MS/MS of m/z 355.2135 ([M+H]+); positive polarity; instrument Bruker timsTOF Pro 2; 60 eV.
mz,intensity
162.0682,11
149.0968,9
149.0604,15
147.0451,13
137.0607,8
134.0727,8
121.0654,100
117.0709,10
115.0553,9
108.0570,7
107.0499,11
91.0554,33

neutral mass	354.2056
candidate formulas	C14H32Cl2N6 (-0.9 ppm), C20H26N4O2 (+1.8 ppm), C12H31ClN8S (-5.3 ppm), C17H32F2O3S (+6.2 ppm), C16H22N10 (+9.4 ppm); 41 CHNOPSFCl formulas within 10 ppm
formula	C20H26N4O2
precursor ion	C20H27N4O2+
fragments	149.0604 C9H9O2+, 121.0654 C8H9O+, 91.0554 C7H7+
smiles	COc1ccc2c(c1)C(NC1CCN(c3ncccn3)CC1)CCCO2
